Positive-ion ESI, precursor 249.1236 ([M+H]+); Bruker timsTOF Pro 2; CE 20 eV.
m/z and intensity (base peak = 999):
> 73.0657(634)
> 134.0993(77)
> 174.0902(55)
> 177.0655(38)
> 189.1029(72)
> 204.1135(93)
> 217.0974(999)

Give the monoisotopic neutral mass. 248.1161. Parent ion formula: C13H17N2O3+. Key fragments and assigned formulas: 217.0974 C12H13N2O2+; 189.1029 C11H13N2O+; 177.0655 C9H9N2O2+; 73.0657 C4H9O+. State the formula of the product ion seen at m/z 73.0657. C4H9O+. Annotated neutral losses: CH4O (methanol) to 217.0974. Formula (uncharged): C13H16N2O3. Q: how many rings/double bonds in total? 7. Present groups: methoxy, benzene ring. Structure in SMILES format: COc1cccc(-c2noc(C(C)(C)OC)n2)c1.
